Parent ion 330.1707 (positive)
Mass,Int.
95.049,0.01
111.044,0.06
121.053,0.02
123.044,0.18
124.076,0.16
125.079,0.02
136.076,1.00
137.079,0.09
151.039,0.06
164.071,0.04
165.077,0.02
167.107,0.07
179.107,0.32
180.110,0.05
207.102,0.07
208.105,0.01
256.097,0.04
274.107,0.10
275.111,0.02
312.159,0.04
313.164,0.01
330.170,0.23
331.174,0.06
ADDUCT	[M+H]+
FORMULA	C19H23NO4
SMILES	COc1ccccc1NC(=O)COc1cccc(OCC(C)C)c1
NAME	N-(2-methoxyphenyl)-2-[3-(2-methylpropoxy)phenoxy]acetamide
INSTRUMENT	Bruker timsTOF Pro 2
COLLISION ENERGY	20 eV
CCS	187.2
